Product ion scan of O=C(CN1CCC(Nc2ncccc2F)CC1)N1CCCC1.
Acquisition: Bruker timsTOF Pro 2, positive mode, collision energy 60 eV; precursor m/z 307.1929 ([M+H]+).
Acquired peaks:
BIG PEAKS: [165.0831 [C9H10FN2+], 150.0595 [C8H7FN2+], 113.0522 [C5H6FN2+], 84.0823 [C5H10N+]]
MID-SIZE PEAKS: [145.0768, 125.0519 [C6H6FN2+], 96.0820 [C6H10N+], 96.0256 [C5H3FN+]]
